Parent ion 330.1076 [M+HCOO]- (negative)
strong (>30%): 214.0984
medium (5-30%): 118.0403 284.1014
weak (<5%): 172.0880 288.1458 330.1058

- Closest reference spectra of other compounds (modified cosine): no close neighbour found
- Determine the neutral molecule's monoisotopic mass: 285.1089
- Predicted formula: C13H14F3N3O
- Main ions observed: 284.1014 C13H13F3N3O-, 214.0984 C12H12N3O-, 118.0403 C6H4N3-
- Connectivity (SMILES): N#Cc1cnccc1N1CCCC(O)(C(F)(F)F)CC1
- What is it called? 4-[4-hydroxy-4-(trifluoromethyl)azepan-1-yl]pyridine-3-carbonitrile
- Instrument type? Bruker timsTOF Pro 2
- Collision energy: 20 eV
- Collision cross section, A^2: 177.8
